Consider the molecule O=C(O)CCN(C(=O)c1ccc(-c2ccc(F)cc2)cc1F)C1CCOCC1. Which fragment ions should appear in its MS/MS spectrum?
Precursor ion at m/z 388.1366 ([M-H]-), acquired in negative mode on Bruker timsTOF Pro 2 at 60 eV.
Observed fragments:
119.0303 (36), 143.0303 (5), 169.0457 (100), 189.0526 (13)
CCS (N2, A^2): 199.5
